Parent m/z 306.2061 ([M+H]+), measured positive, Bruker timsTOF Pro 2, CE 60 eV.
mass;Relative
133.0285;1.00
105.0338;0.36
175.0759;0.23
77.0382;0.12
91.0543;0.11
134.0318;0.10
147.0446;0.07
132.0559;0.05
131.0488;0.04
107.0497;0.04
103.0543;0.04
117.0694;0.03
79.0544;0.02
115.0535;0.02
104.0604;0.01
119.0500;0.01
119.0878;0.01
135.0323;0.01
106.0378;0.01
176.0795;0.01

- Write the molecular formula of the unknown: C18H27NO3
- Compute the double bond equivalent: 6
- Structure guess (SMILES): CC(C)C(NC(=O)c1cccc2c1OCC2(C)C)C(C)(C)O
